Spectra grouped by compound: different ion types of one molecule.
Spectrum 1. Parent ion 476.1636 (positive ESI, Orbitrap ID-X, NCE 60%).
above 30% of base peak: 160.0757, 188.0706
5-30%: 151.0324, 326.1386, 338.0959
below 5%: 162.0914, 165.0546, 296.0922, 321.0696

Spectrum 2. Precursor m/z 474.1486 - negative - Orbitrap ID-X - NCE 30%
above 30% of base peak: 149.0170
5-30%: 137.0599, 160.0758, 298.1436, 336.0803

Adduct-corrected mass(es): 475.1563 from 476.1636 as [M+H]+; 475.1559 from 474.1486 as [M-H]-.
{"formula": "C26H25N3O4S", "fragments": "from the [M+H]+ precursor, 338.0959 C18H16N3O2S+; 326.1386 C19H20NO4+; 188.0706 C11H10NO2+; 160.0757 C10H10NO+; 151.0324 C7H7N2S+", "name": "N-(1,3-BENZOTHIAZOL-2-YL)-4-(2,4-DIMETHOXYPHENYL)-2-METHYL-5-OXO-1,4,5,6,7,8-HEXAHYDROQUINOLINE-3-CARBOXAMIDE", "smiles": "COc1ccc(C2C(C(=O)Nc3nc4ccccc4s3)=C(C)NC3=C2C(=O)CCC3)c(OC)c1"}
